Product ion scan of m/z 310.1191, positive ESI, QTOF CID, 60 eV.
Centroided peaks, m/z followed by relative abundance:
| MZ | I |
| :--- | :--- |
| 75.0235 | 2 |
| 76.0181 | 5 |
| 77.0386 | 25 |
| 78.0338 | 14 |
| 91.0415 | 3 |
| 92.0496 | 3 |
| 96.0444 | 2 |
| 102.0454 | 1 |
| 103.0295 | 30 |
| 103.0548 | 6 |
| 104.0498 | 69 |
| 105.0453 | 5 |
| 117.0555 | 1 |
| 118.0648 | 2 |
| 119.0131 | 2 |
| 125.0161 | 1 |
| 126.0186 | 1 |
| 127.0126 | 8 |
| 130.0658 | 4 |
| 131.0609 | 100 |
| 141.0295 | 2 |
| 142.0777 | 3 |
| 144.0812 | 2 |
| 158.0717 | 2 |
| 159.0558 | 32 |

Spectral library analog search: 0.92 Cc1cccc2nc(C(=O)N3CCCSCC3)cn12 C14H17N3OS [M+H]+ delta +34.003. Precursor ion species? [M+H]+. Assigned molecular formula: C17H15N3O3. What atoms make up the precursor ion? C17H16N3O3+. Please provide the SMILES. COC(=O)c1ccc(NC(=O)c2cn3c(C)cccc3n2)cc1.
